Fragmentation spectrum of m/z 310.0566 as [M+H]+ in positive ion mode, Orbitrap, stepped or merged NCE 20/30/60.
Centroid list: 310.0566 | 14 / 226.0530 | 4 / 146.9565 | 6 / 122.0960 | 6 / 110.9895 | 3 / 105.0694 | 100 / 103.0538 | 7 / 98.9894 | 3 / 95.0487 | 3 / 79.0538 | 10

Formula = C14H15NO3S2
Smiles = O=C(CS(=O)(=O)c1cccs1)NCCc1ccccc1
